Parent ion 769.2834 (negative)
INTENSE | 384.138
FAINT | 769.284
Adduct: [2M-H]-
Neutral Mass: 385.1460
Formula: C20H23N3O3S
Fragments: 384.138 C20H22N3O3S-
Instrument: Bruker timsTOF Pro 2
Collision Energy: 20 eV
Ccs: 271.3
